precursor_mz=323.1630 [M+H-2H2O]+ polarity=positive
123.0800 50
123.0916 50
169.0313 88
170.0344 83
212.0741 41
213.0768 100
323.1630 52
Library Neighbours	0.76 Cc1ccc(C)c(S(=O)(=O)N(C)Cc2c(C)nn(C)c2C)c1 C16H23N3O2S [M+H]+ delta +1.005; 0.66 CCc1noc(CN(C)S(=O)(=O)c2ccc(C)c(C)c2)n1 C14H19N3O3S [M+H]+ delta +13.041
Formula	C21H26O5
Fragments	123.0800 C8H11O+
Rdbe	9
Class	Benzodioxoles
Smiles	CC(=O)OCC12COC(c3ccc4c(c3)OCO4)C(C(C)=CC1C)C2C
Instrument	Orbitrap ID-X
Collision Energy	30% (normalized)
